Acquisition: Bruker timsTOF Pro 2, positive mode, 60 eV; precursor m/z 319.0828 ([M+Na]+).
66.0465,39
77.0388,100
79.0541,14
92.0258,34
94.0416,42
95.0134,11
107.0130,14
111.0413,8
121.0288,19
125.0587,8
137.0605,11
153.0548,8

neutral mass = 296.0928
candidate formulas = C11H18ClFN2O4 (-1.1 ppm), C14H17ClN2O3 (+2.7 ppm), C12H22ClO4P (-2.9 ppm), C20H12N2O (-4.7 ppm), C8H18ClN6O2P (+6.2 ppm); 42 CHNOPSFCl formulas within 10 ppm
formula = C14H17ClN2O3
precursor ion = C14H17ClN2NaO3+
fragments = 121.0288 C7H5O2+, 107.0130 C6H3O2+, 79.0541 C6H7+, 77.0388 C6H5+, 66.0465 C5H6+
diagnostic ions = 77.0388 = phenyl
name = 2-(2-chlorophenoxy)-N-(2-oxoazepan-3-yl)acetamide
smiles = O=C(COc1ccccc1Cl)NC1CCCCNC1=O
